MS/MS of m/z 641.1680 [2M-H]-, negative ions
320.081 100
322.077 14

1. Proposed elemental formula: C15H16ClN3O3
2. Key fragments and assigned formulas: 320.081 C15H15ClN3O3-
3. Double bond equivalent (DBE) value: 9
4. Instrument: Bruker timsTOF Pro 2
5. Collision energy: 20 eV
6. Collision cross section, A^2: 251.6
